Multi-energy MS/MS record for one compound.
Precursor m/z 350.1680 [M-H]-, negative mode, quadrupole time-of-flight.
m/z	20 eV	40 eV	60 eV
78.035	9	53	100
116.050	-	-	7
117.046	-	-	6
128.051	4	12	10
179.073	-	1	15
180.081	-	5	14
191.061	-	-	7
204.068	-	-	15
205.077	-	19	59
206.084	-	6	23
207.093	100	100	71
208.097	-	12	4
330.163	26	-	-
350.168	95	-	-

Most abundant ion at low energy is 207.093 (C14H11N2-); at high energy it is 78.035 (C5H4N-).
1. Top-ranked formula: C21H22FN3O
2. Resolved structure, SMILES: O=C(NCCC1(F)CCC1)c1cc2ccccc2n1Cc1ccncc1
